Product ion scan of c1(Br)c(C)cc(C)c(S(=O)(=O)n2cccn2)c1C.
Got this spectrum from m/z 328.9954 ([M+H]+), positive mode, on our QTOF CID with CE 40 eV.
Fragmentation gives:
196.9965:999[C9H10Br+] 118.0780:769[C9H10+] 117.0704:745[C9H9+] 115.0550:200[C9H7+] 103.0544:125 91.0550:82 116.0628:32[C9H8+] 78.0480:26
CCS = 161.6
